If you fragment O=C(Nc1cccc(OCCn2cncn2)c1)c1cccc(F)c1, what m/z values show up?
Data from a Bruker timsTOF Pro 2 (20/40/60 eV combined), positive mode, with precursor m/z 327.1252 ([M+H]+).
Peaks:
m=75.0236 i=4
m=95.0300 i=41
m=123.0246 i=100
m=309.1154 i=8
m=327.1258 i=60
CCS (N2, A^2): 170.7
